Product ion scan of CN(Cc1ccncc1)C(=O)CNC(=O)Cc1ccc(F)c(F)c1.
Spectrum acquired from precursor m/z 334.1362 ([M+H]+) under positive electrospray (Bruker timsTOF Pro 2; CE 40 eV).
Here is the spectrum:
{"x": [80.050,92.050,107.061,121.077,122.085,123.093,127.036,163.087],
 "rel": [23,26,28,17,33,100,37,10],
 "assignment": ["C5H6N+","","","","","","C7H5F2+","C9H11N2O+"]}
Ion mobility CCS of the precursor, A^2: 165.5
